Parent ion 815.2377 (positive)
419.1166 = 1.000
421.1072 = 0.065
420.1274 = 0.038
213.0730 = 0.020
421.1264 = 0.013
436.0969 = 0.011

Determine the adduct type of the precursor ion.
[2M+Na]+
Give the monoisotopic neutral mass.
396.1256
Which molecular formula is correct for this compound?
C20H20N4O3S
Which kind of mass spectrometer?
Bruker timsTOF Pro 2
Energy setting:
40 eV
CCS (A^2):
268.2
